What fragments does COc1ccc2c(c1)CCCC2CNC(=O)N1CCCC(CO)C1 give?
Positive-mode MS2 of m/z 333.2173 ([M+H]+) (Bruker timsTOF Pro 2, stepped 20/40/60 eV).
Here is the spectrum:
+++ (30-100%):
116.108 [C6H14NO+], 175.113 [C12H15O+], 333.218 [C19H29N2O3+]
++ (5-30%):
81.070 [C6H9+], 88.040, 98.097 [C6H12N+], 121.066 [C8H9O+], 142.087 [C7H12NO2+], 145.065 [C10H9O+], 146.073 [C10H10O+], 147.081 [C10H11O+], 160.089 [C11H12O+]
Collision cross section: 175.3
